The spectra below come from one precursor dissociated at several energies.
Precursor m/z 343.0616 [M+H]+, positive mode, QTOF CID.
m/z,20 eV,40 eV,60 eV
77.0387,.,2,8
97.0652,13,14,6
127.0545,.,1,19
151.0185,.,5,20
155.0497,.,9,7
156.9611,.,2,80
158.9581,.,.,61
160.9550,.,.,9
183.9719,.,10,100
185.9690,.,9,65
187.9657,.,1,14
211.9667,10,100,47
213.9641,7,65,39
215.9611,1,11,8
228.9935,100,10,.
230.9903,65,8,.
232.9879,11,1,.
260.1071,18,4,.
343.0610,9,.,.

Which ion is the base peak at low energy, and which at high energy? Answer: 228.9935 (C9H7Cl2N2O+) and 183.9719 (C8H4Cl2N+), respectively.
{"fragments": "228.9935 C9H7Cl2N2O+; 211.9667 C9H4Cl2NO+; 183.9719 C8H4Cl2N+; 97.0652 C6H9O+", "formula": "C15H16Cl2N2O3", "smiles": "OCC1(NC(=O)c2[nH]c3ccc(Cl)cc3c2Cl)CCOCC1", "name": "3,5-dichloro-N-[4-(hydroxymethyl)oxan-4-yl]-1H-indole-2-carboxamide"}
